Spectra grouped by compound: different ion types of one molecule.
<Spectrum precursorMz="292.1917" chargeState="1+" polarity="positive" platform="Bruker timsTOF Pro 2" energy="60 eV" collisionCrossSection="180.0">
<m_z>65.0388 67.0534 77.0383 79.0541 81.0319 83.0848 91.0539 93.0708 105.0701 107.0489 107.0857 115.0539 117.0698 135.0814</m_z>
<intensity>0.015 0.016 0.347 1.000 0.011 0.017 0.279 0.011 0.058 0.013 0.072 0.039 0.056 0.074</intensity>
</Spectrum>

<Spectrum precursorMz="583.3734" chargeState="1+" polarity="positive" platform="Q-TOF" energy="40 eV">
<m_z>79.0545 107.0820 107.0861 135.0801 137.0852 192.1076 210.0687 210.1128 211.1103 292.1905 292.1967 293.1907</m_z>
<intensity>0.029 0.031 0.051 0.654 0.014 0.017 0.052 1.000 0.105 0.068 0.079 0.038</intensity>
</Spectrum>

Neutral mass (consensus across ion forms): 291.1844 from 292.1917 as [M+H]+, 291.1831 from 583.3734 as [2M+H]+
Write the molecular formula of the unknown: C17H25NO3
List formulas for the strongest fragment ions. from the [2M+H]+ precursor, 292.1905 C17H26NO3+, 210.1128 C11H16NO3+, 135.0801 C9H11O+, 107.0861 C8H11+
Annotation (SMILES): O=C(CNC(=O)C1C2C3CCC(C3)C12)OC1CCCCC1
